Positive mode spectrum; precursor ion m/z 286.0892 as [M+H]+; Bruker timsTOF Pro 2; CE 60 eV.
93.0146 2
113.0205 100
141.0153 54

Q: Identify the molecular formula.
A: C13H13F2NO4
Q: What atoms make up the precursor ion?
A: C13H14F2NO4+
Q: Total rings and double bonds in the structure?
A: 7
Q: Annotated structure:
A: c1cc(F)cc(C(=O)N2CCOC(CC(=O)O)C2)c1F
